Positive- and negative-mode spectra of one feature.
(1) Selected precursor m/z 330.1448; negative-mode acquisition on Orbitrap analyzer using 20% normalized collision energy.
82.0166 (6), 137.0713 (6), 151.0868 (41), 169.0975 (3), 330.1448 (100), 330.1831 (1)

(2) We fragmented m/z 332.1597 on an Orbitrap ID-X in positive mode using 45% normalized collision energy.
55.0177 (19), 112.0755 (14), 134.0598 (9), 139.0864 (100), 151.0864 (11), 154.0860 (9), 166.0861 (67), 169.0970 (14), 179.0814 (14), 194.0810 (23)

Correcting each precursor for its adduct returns 331.1521 from 330.1448 as [M-H]-; 331.1524 from 332.1597 as [M+H]+.
1. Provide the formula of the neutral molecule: C17H21N3O4
2. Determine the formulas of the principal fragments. from the [M+H]+ precursor, 194.0810 C10H12NO3+, 179.0814 C9H11N2O2+, 166.0861 C9H12NO2+, 139.0864 C7H11N2O+, 112.0755 C6H10NO+
3. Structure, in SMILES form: COc1cc(NC(=O)Cn2cnc(C(C)C)cc2=O)cc(OC)c1
